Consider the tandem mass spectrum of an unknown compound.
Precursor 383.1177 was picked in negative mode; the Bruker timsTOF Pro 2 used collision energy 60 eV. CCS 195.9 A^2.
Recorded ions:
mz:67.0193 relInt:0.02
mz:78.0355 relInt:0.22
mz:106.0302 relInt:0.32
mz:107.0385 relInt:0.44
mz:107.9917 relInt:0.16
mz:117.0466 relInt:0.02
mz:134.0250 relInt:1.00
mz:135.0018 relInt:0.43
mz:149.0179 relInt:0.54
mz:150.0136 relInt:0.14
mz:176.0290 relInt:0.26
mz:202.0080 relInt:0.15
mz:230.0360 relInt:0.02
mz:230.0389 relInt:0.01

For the [M-H]- case the neutral comes to 383.1177 + 1.0073 = 384.1250 Da.
Mass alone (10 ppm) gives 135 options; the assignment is C19H20N4O3S, error -1.7 ppm, RDBE 12.
Main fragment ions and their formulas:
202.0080 C9H4N3OS-, loss of C10H15NO2
176.0290 C8H6N3S-, loss of C11H13NO3
150.0136 C6H4N3S-, loss of C13H15NO3
149.0179 C7H5N2S-, loss of C12H14N2O3
135.0018 C6H3N2S-, loss of C13H16N2O3
134.0250 C7H4NO2-, loss of C12H15N3OS
106.0302 C6H4NO-, loss of C13H15N3O2S
78.0355 C5H4N-, loss of C14H15N3O3S
Annotated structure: N-[4-(methoxymethoxy)phenyl]-1-{thieno[2,3-d]pyrimidin-4-yl}pyrrolidine-2-carboxamide (C19H20N4O3S), COCOc1ccc(NC(=O)C2CCCN2c2ncnc3sccc23)cc1
Mirror-image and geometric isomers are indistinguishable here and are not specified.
